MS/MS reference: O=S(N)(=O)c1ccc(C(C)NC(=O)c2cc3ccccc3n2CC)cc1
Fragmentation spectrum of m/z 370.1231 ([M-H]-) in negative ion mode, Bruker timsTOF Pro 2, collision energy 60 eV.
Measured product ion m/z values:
BEGIN PEAKS
79.9810/14 H2NO2S-
92.0499/3
116.0510/99 C8H6N-
118.0296/4
118.0666/100 C8H8N-
119.0511/4
156.0123/11 C6H6NO2S-
182.0289/33 C8H8NO2S-
291.1147/10
END PEAKS
